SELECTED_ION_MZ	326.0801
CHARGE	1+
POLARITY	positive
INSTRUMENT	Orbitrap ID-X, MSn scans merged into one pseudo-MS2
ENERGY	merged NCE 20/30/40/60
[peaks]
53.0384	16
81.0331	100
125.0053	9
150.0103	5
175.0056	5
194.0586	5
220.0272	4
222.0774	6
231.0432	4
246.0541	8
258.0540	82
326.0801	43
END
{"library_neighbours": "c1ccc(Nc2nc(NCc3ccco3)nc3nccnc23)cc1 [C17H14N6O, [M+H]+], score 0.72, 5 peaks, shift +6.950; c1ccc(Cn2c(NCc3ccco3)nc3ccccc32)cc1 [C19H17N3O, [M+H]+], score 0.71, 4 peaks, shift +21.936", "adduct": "[M+H]+", "formula": "C16H12ClN5O", "fragments": "258.0540 C12H9ClN5+, 246.0541 C11H9ClN5+, 231.0432 C11H8ClN4+, 222.0774 C12H8N5+, 194.0586 C11H6N4+, 81.0331 C5H5O+, 53.0384 C4H5+", "smiles": "Clc1ccccc1-n1ncc2c(NCc3ccco3)ncnc21"}
